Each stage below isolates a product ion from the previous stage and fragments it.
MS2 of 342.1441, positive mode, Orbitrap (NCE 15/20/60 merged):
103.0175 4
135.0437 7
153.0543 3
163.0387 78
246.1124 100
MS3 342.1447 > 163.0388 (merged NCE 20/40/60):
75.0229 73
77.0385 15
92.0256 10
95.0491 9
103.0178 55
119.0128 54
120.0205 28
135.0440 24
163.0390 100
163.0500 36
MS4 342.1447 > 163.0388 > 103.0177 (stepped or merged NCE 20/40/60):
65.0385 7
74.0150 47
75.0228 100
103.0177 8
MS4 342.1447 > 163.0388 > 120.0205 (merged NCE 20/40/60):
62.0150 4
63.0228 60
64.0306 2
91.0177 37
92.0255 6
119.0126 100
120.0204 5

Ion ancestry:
C18H20N3O4+ -(C9H13N3O)-> C9H7O3+ -(C2H4O2)-> C7H3O+
C18H20N3O4+ -(C9H13N3O)-> C9H7O3+ -(C2H3O)-> C7H4O2+
Adduct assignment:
[M+H]+
What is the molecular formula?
C18H19N3O4
Propose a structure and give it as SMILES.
COC(=O)c1ccc(C(=O)N2CCCC(Oc3ncccn3)C2)cc1
